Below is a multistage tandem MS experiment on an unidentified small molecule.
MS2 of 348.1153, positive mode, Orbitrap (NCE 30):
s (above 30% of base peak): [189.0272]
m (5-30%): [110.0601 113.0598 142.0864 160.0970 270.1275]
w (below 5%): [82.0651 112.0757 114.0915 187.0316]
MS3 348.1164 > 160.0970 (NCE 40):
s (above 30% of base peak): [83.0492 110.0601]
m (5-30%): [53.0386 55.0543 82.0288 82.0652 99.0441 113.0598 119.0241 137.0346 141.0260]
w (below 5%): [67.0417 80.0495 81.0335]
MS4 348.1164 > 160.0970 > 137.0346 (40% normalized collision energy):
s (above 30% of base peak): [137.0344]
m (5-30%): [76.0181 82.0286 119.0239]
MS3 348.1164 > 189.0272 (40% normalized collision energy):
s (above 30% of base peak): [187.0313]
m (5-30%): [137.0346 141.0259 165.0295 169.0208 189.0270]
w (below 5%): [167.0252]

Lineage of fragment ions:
C14H17F3N3O4+ -(C7H3F3N2O)-> C7H14NO3+
C14H17F3N3O4+ -(C7H13NO3)-> C7H4F3N2O+
Adduct: [M+H]+
Formula: C14H16F3N3O4
Smiles: COCC1(C(=O)O)CCN(C(=O)Nc2ccc(C(F)(F)F)nc2)C1
